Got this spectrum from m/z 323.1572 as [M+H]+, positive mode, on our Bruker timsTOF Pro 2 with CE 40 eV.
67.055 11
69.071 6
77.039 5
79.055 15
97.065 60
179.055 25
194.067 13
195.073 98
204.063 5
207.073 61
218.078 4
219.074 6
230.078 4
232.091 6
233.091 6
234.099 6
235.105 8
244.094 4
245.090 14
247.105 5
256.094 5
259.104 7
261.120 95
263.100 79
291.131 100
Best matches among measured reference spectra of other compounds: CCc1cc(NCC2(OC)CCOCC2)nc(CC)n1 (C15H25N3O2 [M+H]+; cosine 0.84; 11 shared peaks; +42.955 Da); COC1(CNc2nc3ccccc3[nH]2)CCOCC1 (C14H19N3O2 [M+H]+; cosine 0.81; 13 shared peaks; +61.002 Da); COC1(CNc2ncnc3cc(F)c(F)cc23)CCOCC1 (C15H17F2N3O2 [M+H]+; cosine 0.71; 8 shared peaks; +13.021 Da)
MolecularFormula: C17H20F2N2O2
Give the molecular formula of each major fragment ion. 291.131 C16H17F2N2O+, 263.100 C14H13F2N2O+, 261.120 C15H15F2N2+, 245.090 C14H11F2N2+, 207.073 C11H9F2N2+, 195.073 C10H9F2N2+, 179.055 C10H7F2N+, 97.065 C6H9O+
Losses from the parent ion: CH4O (methanol) to 291.131
Which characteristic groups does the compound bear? methoxy, benzene ring, pyridine, aryl fluoride
Can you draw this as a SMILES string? Cc1cc(NCC2(OC)CCOCC2)c2ccc(F)c(F)c2n1
